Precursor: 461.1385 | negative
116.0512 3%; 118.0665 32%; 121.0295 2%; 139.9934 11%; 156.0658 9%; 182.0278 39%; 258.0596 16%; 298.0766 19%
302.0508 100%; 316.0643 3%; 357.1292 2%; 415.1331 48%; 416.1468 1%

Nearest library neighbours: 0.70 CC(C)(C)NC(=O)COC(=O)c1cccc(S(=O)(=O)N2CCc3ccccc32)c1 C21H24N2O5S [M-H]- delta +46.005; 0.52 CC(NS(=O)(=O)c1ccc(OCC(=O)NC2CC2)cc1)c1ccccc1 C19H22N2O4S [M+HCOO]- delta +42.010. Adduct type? [M+HCOO]-. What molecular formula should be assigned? C21H24N2O5S. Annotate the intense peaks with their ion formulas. 415.1331 C21H23N2O5S-; 302.0508 C15H12NO4S-; 182.0278 C8H8NO2S-. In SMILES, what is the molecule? CC(C)CNC(=O)COC(=O)c1cccc(S(=O)(=O)N2CCc3ccccc32)c1. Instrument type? Bruker timsTOF Pro 2. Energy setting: stepped 20/40/60 eV. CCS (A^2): 200.2.
